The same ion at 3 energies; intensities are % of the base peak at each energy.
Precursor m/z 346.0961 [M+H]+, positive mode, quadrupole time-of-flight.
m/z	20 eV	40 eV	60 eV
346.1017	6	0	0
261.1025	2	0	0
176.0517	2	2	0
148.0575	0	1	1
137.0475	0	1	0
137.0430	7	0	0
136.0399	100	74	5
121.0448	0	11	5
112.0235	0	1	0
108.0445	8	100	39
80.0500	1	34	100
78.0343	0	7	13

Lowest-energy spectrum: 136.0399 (C7H6NO2+) on top. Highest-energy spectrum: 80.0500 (C5H6N+) on top.
Question: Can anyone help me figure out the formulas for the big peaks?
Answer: 136.0399 C7H6NO2+; 108.0445 C6H6NO+; 80.0500 C5H6N+; 78.0343 C5H4N+
Question: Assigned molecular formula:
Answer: C17H16ClN3O3
Question: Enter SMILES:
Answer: c1(N2CCC(NC(=O)Cn3ccccc3=O)C2=O)cccc(Cl)c1
Question: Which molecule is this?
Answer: N-[1-(3-chlorophenyl)-2-oxopyrrolidin-3-yl]-2-(2-oxo-1,2-dihydropyridin-1-yl)acetamide
